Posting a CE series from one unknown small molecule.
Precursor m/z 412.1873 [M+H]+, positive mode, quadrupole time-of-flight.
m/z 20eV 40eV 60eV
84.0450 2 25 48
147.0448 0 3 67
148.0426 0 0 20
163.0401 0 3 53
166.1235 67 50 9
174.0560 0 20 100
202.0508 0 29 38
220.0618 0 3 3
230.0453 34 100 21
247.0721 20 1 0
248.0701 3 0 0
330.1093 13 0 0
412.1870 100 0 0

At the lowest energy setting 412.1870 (C22H26N3O5+) is the base peak; at the highest, 174.0560 (C10H8NO2+) is.
Top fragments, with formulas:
330.1093 C16H16N3O5+, 247.0721 C12H11N2O4+, 230.0453 C12H8NO4+, 202.0508 C11H8NO3+, 174.0560 C10H8NO2+, 166.1235 C10H16NO+, 84.0450 C4H6NO+
Empirical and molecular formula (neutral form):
C22H25N3O5
Give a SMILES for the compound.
O=C(NC1CC(=O)N(C2CCCCC2)C1)c1ncoc1-c1ccc2c(c1)OCCO2
